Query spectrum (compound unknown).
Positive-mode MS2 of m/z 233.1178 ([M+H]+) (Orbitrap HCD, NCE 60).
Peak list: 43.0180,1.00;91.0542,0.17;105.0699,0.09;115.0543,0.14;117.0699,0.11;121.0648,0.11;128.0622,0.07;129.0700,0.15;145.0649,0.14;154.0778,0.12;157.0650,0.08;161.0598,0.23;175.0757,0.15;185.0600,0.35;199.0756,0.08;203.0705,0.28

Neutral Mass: 232.1099
Precursor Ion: C14H17O3+
Fragments: 203.0705 C12H11O3+, 185.0600 C12H9O2+, 161.0598 C10H9O2+, 91.0542 C7H7+, 43.0180 C2H3O+
Diagnostic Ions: 91.0542 = benzyl/tropylium
Formula: C14H16O3
Rdbe: 7
Class: Benzopyrans / 1-benzopyrans
Np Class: Terpenoids; Meroterpenoids; Merohemiterpenoids
Groups: ketone; methoxy; benzene ring
Name: Encecalin
Smiles: COc1cc2c(cc1C(C)=O)C=CC(C)(C)O2
Main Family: Asteraceae
